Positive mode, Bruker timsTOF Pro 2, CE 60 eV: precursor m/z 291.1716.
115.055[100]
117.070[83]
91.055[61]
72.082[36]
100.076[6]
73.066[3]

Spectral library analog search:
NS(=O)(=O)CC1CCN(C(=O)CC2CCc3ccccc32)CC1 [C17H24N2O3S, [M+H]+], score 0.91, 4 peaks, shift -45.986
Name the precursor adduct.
[M+H]+
MolecularFormula:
C16H22N2O3
Annotate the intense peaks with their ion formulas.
117.070 C9H9+; 115.055 C9H7+; 100.076 C5H10NO+; 91.055 C7H7+; 72.082 C4H10N+
In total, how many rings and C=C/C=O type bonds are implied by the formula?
7
Proposed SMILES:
COC(=O)C(C)(C)CNC(=O)NC1Cc2ccccc2C1
